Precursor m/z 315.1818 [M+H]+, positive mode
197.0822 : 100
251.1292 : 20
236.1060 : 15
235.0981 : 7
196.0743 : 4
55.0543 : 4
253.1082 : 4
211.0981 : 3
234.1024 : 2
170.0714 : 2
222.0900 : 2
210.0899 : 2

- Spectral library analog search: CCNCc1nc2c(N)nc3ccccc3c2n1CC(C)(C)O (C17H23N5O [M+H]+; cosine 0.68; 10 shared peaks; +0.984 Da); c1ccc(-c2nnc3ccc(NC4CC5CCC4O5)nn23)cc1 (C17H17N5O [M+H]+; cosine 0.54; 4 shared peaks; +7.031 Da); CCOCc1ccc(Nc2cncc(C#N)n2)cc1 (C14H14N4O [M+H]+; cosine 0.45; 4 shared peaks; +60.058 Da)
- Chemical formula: C17H22N4O2
- Which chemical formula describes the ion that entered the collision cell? C17H23N4O2+
- Give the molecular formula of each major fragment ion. 253.1082 C14H13N4O+; 251.1292 C15H15N4+; 235.0981 C14H11N4+; 211.0981 C12H11N4+; 197.0822 C11H9N4+; 196.0743 C11H8N4+; 55.0543 C4H7+
- Candidate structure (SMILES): CCOCc1nc2c(N)nc3ccccc3c2n1CC(C)(C)O
- Assigned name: 1-[2-(ethoxymethyl)-4-imino-5H-imidazo[4,5-c]quinolin-1-yl]-2-methylpropan-2-ol
- Which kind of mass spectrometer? Orbitrap ID-X
- CE: NCE 60
